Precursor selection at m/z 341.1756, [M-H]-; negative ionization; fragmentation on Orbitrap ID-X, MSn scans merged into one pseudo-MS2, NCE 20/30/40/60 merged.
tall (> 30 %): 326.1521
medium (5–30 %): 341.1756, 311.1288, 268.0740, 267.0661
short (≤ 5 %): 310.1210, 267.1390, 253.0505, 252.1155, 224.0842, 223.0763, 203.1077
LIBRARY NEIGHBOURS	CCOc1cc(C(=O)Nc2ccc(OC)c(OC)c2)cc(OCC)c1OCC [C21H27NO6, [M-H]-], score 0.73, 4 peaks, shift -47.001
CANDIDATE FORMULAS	C21H26O4 (-0.7 ppm), C14H26N6O2S (-2.7 ppm), C22H27FS (+3.3 ppm), C15H32Cl2N2O2 (-3.5 ppm); 22 CHNOPSFCl formulas within 5 ppm
FORMULA	C21H26O4
PRECURSOR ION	C21H25O4-
FRAGMENTS	326.1521 C20H22O4-, 311.1288 C19H19O4-, 268.0740 C16H12O4-, 267.1390 C18H19O2-, 203.1077 C13H15O2-
NEUTRAL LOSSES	CH3 (a methyl radical) to 326.1521
CLASS	Lipids and lipid-like molecules > Steroids and steroid derivatives
SMILES	COc1c(C(C)C)cc(O)c2c1CCC1C3=C(CCC21C)C(=O)OC3
NAME	Neotriptophenolide
MAIN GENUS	Tripterygium
